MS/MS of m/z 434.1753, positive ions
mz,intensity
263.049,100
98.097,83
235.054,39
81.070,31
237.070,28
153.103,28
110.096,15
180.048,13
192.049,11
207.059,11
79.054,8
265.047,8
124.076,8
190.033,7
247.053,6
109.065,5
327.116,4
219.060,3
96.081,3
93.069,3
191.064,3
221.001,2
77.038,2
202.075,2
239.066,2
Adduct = [M+H]+
Formula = C21H27N3O5S
Rdbe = 10
Smiles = CCOC(=O)c1c(NC(=O)CN2C(=O)NC3(CCCCC3)C2=O)sc2c1CCCC2
Instrument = Bruker timsTOF Pro 2
Collision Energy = 60 eV
Ccs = 211.7
